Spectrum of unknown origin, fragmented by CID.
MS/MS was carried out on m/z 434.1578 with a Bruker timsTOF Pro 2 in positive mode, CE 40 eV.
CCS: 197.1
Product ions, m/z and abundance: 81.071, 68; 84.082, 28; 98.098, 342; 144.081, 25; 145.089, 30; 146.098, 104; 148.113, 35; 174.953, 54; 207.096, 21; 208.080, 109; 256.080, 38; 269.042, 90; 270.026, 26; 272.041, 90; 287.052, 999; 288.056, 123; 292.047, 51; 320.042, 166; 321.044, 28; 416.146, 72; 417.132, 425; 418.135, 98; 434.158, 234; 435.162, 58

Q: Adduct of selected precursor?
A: [M+H]+
Q: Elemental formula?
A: C21H27N3O3S2
Q: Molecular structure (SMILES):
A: Cc1ccc2c(c1)CN(S(=O)(=O)c1ccsc1C(=O)NCC1CCCCN1)CC2
